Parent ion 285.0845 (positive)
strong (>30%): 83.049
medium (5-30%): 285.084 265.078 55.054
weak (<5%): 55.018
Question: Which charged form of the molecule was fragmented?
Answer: [M+H]+
Question: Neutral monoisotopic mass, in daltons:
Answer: 284.0773
Question: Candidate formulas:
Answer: C13H11F3N2O2 (-0.1 ppm), C12H22Cl2OS (+1.3 ppm), C8H17FN4O2S2 (-1.7 ppm); 22 CHNOPSFCl formulas within 5 ppm
Question: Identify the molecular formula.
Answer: C13H11F3N2O2
Question: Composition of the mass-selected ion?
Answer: C13H12F3N2O2+
Question: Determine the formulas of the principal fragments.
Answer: 265.078 C13H11F2N2O2+; 55.054 C4H7+
Question: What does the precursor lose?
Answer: FH (hydrogen fluoride) to 265.078
Question: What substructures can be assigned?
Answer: benzene ring, trifluoromethyl
Question: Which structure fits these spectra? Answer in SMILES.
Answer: CC1CC1c1nc(-c2ccccc2OC(F)(F)F)no1
Question: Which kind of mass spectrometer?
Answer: Orbitrap ID-X
Question: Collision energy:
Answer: 20% (normalized)
